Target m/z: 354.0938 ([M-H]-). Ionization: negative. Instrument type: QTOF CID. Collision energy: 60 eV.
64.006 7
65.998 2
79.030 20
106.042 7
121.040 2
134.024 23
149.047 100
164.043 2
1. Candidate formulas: C13H12F3N7O2 (+1.7 ppm), C9H18ClF4N5O3 (-6.6 ppm), C13H24Cl2N3O2P (+7.8 ppm); 93 CHNOPSFCl formulas within 10 ppm
2. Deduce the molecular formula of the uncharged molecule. C13H12F3N7O2
3. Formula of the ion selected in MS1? C13H11F3N7O2-
4. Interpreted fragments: 149.047 C6H5N4O-, 106.042 C5H4N3-, 79.030 C4H3N2-
5. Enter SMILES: Cn1nc(C(F)(F)F)cc1NC(=O)Cn1cnc2c(cnn2C)c1=O
